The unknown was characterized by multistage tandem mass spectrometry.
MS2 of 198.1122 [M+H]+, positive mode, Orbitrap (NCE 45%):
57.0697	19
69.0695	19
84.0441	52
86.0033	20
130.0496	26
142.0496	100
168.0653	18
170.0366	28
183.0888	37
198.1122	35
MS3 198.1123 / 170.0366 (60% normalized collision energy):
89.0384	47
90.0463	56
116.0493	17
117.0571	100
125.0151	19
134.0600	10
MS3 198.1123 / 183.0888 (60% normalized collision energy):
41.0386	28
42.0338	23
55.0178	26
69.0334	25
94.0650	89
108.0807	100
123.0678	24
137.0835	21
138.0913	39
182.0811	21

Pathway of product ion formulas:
C10H16NO3+, minus CH3 gives C9H13NO3+
formula	C10H15NO3
smiles	O=C(O)C1CC(=O)N(C2CCCC2)C1
